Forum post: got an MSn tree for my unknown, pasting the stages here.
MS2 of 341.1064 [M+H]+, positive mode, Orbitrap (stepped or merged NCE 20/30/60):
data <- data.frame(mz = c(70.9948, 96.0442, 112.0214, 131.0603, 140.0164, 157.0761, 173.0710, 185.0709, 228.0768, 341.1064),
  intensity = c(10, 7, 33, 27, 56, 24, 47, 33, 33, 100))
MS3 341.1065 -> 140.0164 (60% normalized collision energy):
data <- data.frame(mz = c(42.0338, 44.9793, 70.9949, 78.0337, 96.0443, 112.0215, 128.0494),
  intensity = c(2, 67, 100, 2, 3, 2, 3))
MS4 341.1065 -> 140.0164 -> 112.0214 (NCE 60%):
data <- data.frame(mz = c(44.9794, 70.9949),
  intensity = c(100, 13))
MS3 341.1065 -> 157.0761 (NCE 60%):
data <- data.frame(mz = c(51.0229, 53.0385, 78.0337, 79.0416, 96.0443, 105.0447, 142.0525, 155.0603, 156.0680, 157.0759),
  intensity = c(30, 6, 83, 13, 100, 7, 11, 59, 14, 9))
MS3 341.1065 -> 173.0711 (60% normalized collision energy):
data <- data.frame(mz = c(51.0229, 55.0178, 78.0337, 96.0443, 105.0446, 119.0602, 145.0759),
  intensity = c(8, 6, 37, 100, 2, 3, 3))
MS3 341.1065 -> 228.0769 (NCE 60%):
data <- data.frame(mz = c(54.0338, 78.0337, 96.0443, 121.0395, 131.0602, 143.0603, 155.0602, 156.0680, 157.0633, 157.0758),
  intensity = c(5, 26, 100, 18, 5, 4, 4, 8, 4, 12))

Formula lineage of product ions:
C17H17N4O2S+ -(C11H11N3O)-> C6H6NOS+ -(CO)-> C5H6NS+
C17H17N4O2S+ -(C7H8N2O2S)-> C10H9N2+
C17H17N4O2S+ -(C7H8N2OS)-> C10H9N2O+
C17H17N4O2S+ -(C5H7NS)-> C12H10N3O2+
FORMULA	C17H16N4O2S
SMILES	Cc1nc(C)c(C(=O)N2CCc3nc4ccccn4c(=O)c3C2)s1
